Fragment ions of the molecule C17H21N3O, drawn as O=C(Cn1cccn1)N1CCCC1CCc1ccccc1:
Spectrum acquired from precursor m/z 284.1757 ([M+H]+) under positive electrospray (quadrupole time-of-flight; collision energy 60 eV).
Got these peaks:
**Abundant (>30%)** 81.046 [C4H5N2+]	91.055 [C7H7+]	115.055 [C9H7+]
**Less abundant (5-30%)** 105.071 [C8H9+]	117.070 [C9H9+]	128.063 [C10H8+]	129.071 [C10H9+]
**Low abundance (<5%)** 84.082 [C5H10N+]
